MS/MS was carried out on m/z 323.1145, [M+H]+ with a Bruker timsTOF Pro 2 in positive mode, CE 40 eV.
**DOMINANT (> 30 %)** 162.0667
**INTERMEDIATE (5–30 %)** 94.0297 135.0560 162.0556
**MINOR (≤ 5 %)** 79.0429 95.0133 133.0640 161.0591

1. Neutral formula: C17H14N4O3
2. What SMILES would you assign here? Cc1oc(-c2ccco2)nc1COc1cccc(-n2cncn2)c1
